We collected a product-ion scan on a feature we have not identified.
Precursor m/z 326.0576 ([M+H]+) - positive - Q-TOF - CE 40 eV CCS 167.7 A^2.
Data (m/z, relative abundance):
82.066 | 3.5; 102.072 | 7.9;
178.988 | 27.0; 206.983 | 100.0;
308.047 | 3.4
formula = C13H12ClF4NO2
smiles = O=C(c1ccc(Cl)c(C(F)(F)F)c1)N1CC(F)CC1CO
